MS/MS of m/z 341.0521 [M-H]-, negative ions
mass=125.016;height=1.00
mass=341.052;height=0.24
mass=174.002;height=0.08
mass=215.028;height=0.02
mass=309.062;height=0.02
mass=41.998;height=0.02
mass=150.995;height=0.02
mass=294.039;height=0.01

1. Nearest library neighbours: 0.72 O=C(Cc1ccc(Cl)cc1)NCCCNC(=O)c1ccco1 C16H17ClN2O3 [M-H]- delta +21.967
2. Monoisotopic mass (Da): 342.0594
3. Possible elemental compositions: C18H15ClN2OS (0.0 ppm), C9H19N4O4PS2 (+2.5 ppm), C8H15F4N2O6P (-3.0 ppm), C21H8F2N2O (-3.2 ppm); 56 CHNOPSFCl formulas within 5 ppm
4. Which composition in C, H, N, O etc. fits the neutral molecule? C18H15ClN2OS
5. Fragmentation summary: 125.016 C7H6Cl-
6. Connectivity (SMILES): Cc1nc(-c2cccc(NC(=O)Cc3ccc(Cl)cc3)c2)cs1
7. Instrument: Orbitrap ID-X, MSn scans merged into one pseudo-MS2
8. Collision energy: NCE 20/30/40/60 merged
